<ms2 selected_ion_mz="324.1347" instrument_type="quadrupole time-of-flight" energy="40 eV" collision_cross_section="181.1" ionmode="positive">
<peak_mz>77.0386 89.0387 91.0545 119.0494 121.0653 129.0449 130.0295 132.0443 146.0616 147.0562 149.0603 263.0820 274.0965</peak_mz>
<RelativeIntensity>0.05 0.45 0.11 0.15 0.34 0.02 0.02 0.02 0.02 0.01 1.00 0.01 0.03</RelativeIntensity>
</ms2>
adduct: [M+H]+
formula: C18H17N3O3
fragments: 149.0603 C9H9O2+; 121.0653 C8H9O+; 89.0387 C7H5+
smiles: COCc1cccc(C(=O)NCc2nc3ccccc3c(=O)[nH]2)c1
